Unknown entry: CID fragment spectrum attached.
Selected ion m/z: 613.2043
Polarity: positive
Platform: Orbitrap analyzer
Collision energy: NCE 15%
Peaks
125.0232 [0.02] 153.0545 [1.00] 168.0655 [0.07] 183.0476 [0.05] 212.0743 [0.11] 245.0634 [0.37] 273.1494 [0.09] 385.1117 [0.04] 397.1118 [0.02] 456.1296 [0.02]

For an [M+NH4]+ ion, the uncharged species has mass 613.2043 - 18.0338 = 595.1705 Da.
Mass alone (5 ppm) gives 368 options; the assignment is C31H33NO7S2, error +1.1 ppm, RDBE 16.
Reading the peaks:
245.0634 C14H13O2S+, loss of C17H24N2O5S
212.0743 C10H14NO2S+, loss of C21H23NO5S
183.0476 C9H11O2S+, loss of C22H26N2O5S
168.0655 C8H10NO3+, loss of C23H27NO4S2
153.0545 C8H9O3+, loss of C23H28N2O4S2
Possible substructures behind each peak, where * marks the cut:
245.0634 *Cc1ccc(-c2cccc(S(C)(=O)=O)c2)cc1
183.0476 *S(=O)(=O)c1c(C)cc(C)cc1C
168.0655 *N(*)Cc1ccc(C(=O)OCC)o1
153.0545 *Cc1ccc(C(=O)OCC)o1
Formula C31H33NO7S2 - structure CCOC(=O)c1ccc(CN(Cc2ccc(-c3cccc(S(C)(=O)=O)c3)cc2)S(=O)(=O)c2c(C)cc(C)cc2C)o1.
